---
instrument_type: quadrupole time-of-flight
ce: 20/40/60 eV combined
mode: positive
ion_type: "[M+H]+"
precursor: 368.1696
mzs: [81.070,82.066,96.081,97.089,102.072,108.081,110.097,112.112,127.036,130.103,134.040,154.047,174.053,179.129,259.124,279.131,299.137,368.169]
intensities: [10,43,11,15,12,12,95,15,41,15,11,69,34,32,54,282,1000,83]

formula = C17H20F3N5O
smiles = O=C(CN1CCC(Cn2ccnn2)CC1)Nc1ccccc1C(F)(F)F
